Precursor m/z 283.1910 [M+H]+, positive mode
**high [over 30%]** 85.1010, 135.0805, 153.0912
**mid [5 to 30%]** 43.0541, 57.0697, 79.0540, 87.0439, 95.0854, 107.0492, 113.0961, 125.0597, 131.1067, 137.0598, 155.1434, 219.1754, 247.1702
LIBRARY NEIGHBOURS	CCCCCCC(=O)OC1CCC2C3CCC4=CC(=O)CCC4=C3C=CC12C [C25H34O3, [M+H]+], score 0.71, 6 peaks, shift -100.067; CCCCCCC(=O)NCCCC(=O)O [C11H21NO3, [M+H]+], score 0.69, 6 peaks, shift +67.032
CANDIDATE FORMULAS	C7H20F2N10 (-1.1 ppm), C13H27FO5 (-1.9 ppm), C16H26O4 (+2.2 ppm), C14H28F2OS (+2.9 ppm); 6 CHNOPSFCl formulas within 5 ppm
FORMULA	C16H26O4
FRAGMENTS	153.0912 C9H13O2+, 135.0805 C9H11O+, 85.1010 C6H13+
NP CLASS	Polyketides; Meroterpenoids
GROUPS	ketone; alcohol
SMILES	CCCCCCC(O)C1CCC2=C(O1)C(O)CCC2=O
NAME	Koninginin E
MAIN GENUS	Hypocrea
INSTRUMENT	Orbitrap ID-X
COLLISION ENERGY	NCE 30%
